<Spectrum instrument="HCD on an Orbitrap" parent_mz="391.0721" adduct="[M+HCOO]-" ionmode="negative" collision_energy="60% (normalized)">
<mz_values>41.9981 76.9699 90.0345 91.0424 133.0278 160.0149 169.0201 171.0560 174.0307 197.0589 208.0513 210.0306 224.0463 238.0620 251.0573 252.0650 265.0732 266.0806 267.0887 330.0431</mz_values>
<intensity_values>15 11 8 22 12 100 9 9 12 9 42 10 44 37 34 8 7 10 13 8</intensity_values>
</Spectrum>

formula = C15H14N4O4S
smiles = Cc1noc2ncc(NC(=O)c3cccc(NS(C)(=O)=O)c3)cc12
